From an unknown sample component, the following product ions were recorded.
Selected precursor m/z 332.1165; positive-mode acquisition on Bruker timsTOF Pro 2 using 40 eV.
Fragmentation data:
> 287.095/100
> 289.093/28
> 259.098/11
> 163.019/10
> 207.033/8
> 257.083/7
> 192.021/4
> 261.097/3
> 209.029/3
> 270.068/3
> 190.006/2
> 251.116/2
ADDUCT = [M+H]+
NEUTRAL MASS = 331.1088
PRECURSOR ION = C17H19ClN3O2+
FRAGMENTS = 287.095 C16H16ClN2O+; 259.098 C15H16ClN2+; 257.083 C15H14ClN2+; 207.033 C10H8ClN2O+; 192.021 C10H7ClNO+
NEUTRAL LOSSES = CH3NO (formamide (or NH3 + CO)) to 287.095
FORMULA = C17H18ClN3O2
RDBE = 10
GROUPS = amide; benzene ring; pyridine; aryl chloride
SMILES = NC(=O)C1(NC(=O)c2ccc(Cl)c3ncccc23)CCCCC1
NAME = N-(1-carbamoylcyclohexyl)-8-chloroquinoline-5-carboxamide
